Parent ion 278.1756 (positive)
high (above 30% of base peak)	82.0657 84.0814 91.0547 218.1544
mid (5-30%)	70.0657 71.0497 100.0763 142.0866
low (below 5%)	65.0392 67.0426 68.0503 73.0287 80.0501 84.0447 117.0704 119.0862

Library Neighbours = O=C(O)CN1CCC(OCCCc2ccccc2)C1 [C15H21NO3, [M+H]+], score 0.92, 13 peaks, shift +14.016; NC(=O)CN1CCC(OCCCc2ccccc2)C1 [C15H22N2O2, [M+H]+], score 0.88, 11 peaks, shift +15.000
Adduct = [M+H]+
Neutral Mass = 277.1678
Formula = C16H23NO3
Fragments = 91.0547 C7H7+, 84.0814 C5H10N+, 82.0657 C5H8N+
Groups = carboxylic acid, tertiary amine, benzene ring, pyrrolidine
Smiles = C(=O)(O)CCN1CCC(OCCCc2ccccc2)C1
Instrument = Bruker timsTOF Pro 2
Collision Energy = 40 eV
Ccs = 164.0
